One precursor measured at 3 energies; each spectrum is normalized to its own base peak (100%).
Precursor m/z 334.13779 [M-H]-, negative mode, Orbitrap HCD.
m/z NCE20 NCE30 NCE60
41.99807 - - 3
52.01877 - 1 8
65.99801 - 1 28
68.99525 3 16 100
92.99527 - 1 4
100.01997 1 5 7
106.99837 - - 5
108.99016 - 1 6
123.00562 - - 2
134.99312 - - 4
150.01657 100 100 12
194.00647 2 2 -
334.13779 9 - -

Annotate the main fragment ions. 68.99525 CF3-
What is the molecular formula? C14H20F3N3O3
Any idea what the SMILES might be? Cc1noc(C(F)(F)F)c1C(=O)NCC(C)(C)N1CCOCC1
